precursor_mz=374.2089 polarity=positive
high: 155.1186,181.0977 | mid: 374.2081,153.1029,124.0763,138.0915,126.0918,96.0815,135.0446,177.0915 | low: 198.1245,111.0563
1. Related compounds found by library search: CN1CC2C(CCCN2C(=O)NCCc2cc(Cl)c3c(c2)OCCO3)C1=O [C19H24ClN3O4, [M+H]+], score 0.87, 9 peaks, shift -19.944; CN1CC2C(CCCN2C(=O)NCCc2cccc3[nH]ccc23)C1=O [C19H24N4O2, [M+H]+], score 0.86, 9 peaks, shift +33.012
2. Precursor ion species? [M+H]+
3. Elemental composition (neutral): C20H27N3O4
4. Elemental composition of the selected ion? C20H28N3O4+
5. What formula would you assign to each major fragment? 181.0977 C9H13N2O2+; 155.1186 C8H15N2O+; 153.1029 C8H13N2O+; 138.0915 C8H12NO+; 135.0446 C8H7O2+; 126.0918 C7H12NO+; 124.0763 C7H10NO+; 96.0815 C6H10N+
6. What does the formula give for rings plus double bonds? 9
7. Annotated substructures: lactam; urea; benzene ring; piperidine
8. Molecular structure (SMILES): CN1CC2C(CCCN2C(=O)NCC(C)(C)c2ccc3c(c2)OCO3)C1=O
9. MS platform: Bruker timsTOF Pro 2
10. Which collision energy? 20/40/60 eV combined
11. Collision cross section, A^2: 188.5
